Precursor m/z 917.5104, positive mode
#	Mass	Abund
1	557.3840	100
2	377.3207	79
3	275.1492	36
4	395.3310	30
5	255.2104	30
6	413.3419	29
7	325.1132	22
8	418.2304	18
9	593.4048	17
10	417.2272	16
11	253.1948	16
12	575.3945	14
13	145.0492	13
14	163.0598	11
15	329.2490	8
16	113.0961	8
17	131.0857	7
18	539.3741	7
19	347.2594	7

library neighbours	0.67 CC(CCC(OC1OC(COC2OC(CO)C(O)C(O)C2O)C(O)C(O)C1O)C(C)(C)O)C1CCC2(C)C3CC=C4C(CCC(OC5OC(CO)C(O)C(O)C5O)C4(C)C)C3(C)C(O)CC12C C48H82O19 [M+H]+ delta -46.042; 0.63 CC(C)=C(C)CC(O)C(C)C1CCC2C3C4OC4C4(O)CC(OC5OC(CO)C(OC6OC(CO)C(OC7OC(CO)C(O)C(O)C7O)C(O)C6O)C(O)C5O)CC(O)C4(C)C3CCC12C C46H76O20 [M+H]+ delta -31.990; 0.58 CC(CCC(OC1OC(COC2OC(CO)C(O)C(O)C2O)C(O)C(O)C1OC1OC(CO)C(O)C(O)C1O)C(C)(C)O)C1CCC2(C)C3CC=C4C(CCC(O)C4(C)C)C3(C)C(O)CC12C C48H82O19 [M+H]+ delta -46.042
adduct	[M+H]+
formula	C46H76O18
class	Steroids and steroid derivatives / Steroidal glycosides
name	challenge-130
smiles	CC(C)=C(C)CC(OC1OC(CO)C(O)C(O)C1O)C(C)C1CCC2C3CC=C4CC(OC5OC(COC6OC(CO)C(O)C(O)C6O)C(O)C(O)C5O)CC(O)C4(C)C3CCC12C
instrument	Orbitrap ID-X
collision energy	NCE 15%
